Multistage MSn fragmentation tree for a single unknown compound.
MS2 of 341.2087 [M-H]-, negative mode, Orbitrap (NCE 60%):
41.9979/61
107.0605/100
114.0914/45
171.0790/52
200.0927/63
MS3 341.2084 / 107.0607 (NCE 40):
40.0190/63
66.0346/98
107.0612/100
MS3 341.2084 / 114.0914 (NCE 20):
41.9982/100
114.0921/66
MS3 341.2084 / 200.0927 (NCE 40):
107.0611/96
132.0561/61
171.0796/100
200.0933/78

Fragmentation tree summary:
C18H25N6O-, minus C12H18N4O gives C6H7N2-
C18H25N6O-, minus C8H15NO gives C10H10N5-
{"formula": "C18H26N6O", "smiles": "c1(Nc2ccc(NCCNC(=O)C(CC)CC)nn2)cccc(C)n1"}
